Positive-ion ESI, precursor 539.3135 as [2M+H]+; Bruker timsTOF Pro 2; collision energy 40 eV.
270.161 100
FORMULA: C16H19N3O
PRECURSOR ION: C32H39N6O2+
FRAGMENTS: 270.161 C16H20N3O+
